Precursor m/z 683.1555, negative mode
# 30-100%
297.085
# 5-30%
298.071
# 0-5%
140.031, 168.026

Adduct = [2M-H]-
Formula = C18H12F2N2O3
Fragments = 297.085 C17H11F2N2O-
Groups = carboxylic acid; amide; benzene ring; pyridine; aryl fluoride
Smiles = Fc1ccc(C(NC(=O)c2ccc3ncccc3c2)C(=O)O)cc1F
Name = 2-(3,4-difluorophenyl)-2-[(quinolin-6-yl)formamido]acetic acid
Instrument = Bruker timsTOF Pro 2
Collision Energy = 40 eV
Ccs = 249.8
